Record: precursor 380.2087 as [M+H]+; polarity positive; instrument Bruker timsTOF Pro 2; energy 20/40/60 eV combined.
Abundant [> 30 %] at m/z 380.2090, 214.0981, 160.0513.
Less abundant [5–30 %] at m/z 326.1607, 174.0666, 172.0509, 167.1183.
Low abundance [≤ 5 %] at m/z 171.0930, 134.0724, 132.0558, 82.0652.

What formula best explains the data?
C21H25N5O2
Assigned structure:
O=C(Nc1nc2ccccc2n1CC1CC1)c1cc(CC2CCNCC2)on1
